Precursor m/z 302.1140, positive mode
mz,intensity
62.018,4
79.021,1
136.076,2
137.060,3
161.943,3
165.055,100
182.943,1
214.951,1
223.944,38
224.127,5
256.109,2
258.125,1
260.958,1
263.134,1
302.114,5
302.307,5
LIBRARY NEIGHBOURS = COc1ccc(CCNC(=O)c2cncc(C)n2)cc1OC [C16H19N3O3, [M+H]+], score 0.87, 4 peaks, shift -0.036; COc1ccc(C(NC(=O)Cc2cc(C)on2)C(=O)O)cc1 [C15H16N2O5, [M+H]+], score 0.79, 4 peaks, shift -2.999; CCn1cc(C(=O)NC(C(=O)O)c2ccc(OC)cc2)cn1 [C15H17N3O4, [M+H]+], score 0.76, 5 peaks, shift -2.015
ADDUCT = [M+H]+
FORMULA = C15H15N3O4
INSTRUMENT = Orbitrap ID-X
COLLISION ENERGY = NCE 15
